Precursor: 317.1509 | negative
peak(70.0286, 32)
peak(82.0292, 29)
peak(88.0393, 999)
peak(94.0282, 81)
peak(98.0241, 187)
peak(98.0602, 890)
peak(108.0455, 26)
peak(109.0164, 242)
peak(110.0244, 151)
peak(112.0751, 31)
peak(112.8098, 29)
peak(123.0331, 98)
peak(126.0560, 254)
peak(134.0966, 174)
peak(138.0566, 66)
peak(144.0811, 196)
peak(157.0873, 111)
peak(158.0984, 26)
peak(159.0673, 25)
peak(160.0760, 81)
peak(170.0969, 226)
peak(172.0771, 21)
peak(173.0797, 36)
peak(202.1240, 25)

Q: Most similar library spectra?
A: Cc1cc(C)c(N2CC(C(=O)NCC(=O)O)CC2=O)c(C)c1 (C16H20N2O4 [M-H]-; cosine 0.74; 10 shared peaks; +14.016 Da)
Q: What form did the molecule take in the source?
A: [M-H]-
Q: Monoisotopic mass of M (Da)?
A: 318.1580
Q: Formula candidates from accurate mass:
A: C9H24ClFN6O3 (-0.2 ppm), C8H24FN6O4P (+0.3 ppm), C17H22N2O4 (+0.7 ppm), C20H21F3 (-4.3 ppm); 35 CHNOPSFCl formulas within 10 ppm
Q: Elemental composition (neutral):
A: C17H22N2O4
Q: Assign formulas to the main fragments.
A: 170.0969 C12H12N-, 144.0811 C10H10N-, 134.0966 C9H12N-, 126.0560 C6H8NO2-, 109.0164 C5H3NO2-, 98.0602 C5H8NO-, 98.0241 C4H4NO2-, 88.0393 C3H6NO2-
Q: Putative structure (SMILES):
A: C(=O)(NC(C)C(=O)O)C1CC(=O)N(c2c(C)cc(C)cc2C)C1
Q: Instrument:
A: Bruker timsTOF Pro 2
Q: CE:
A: 60 eV
Q: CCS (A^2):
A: 190.3
